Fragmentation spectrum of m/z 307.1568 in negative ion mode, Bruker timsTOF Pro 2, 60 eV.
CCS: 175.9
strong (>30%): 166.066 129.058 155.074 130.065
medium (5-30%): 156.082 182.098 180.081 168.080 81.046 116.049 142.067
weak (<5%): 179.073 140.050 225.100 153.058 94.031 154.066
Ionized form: [M-H]-
Which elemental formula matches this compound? C18H20N4O
Give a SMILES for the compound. C1(c2cc3ccccc3[nH]2)CCCCN1C(=O)c1ccnn1C
